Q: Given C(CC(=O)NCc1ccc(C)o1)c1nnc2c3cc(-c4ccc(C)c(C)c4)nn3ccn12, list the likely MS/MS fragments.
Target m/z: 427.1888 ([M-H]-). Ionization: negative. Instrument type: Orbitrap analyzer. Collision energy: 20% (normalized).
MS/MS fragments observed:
strong, above 30% of base peak: 110.0604, 427.1880 | medium, 5-30%: 316.1194, 333.1473
